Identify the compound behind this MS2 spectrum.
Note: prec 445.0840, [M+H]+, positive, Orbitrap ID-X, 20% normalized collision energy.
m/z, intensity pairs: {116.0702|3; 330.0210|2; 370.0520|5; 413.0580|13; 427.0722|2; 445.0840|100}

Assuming [M+H]+, subtracting the adduct gives 445.0840 - 1.0073 = 444.0767 Da for the neutral.
The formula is C15H21IN6O2 (-0.8 ppm, RDBE 8).
Reading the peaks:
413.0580 C14H18IN6O+, loss of methanol (CH4O)
370.0520 C13H17IN5+, loss of C2H5NO2
116.0702 C5H10NO2+, loss of C10H12IN5
Taken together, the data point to COC(=O)NC(C)CNc1nccc(-c2cn(C(C)C)nc2I)n1 (C15H21IN6O2).
